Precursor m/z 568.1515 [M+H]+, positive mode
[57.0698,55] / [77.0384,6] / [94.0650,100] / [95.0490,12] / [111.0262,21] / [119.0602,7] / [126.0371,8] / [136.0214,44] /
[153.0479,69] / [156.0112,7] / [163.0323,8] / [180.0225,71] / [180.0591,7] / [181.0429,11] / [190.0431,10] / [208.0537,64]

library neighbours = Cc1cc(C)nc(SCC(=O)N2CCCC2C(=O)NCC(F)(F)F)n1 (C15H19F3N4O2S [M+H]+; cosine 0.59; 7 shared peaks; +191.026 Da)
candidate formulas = C34H21N3O6 (+2.1 ppm), C23H29N5O8S2 (-2.7 ppm), C19H35Cl2N3O10S (+3.9 ppm), C22H33ClF2N5O2PS2 (-4.9 ppm); 330 CHNOPSFCl formulas within 5 ppm
formula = C23H29N5O8S2
class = Lactams / Beta lactams
groups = ester; amide; lactam; carbamate; thioether; thiazole
smiles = CCC=C(C(=O)NC1C(=O)N2C(C(=O)OCOC(=O)C(C)(C)C)=C(COC(N)=O)CSC12)c1csc(N)n1
name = Cefcapene pivoxil
instrument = Orbitrap ID-X
collision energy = NCE 60
